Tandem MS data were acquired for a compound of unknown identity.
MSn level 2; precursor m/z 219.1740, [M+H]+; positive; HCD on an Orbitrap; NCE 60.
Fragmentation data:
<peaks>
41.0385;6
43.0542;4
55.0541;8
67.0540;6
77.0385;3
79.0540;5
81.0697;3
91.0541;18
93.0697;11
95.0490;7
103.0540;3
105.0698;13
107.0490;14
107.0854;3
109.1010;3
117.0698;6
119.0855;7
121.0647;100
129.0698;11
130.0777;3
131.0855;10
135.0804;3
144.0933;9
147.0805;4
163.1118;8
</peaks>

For [M+H]+ the neutral molecule weighs 219.1740 - 1.0073 = 218.1667.
Candidate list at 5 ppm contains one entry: C15H22O (-1.6 ppm, RDBE 5).
Major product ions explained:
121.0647 C8H9O+, loss of C7H14
107.0490 C7H7O+, loss of C8H16
105.0698 C8H9+, loss of C7H14O
93.0697 C7H9+, loss of C8H14O
91.0541 C7H7+, loss of C8H16O
Structure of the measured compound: Aristolone, C15H22O, C1CCC(C)C2(C)C1=CC(=O)C1C2C1(C)C.
Metabolite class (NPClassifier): Terpenoids; Sesquiterpenoids
